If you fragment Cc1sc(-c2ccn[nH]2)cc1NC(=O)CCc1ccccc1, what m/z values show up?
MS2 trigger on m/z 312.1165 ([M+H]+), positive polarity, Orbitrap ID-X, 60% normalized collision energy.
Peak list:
# faint
165.0353 [C7H7N3S+]
# moderate
91.0538 [C7H7+],146.0709,163.0321 [C8H7N2S+],203.0510 [C10H9N3S+]
# intense
105.0695 [C8H9+],147.0787,180.0588 [C8H10N3S+]
